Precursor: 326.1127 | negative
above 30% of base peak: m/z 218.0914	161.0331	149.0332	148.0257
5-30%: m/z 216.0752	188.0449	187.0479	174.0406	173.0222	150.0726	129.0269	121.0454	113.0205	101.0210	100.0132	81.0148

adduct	[M-H]-
formula	C15H16F3N3O2
smiles	Cc1ccc(C(=O)N2CCCC(c3cc(C(F)(F)F)[nH]n3)C2)o1
name	1-(5-methylfuran-2-carbonyl)-3-[5-(trifluoromethyl)-1H-pyrazol-3-yl]piperidine
instrument	Bruker timsTOF Pro 2
collision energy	60 eV
ccs	175.0
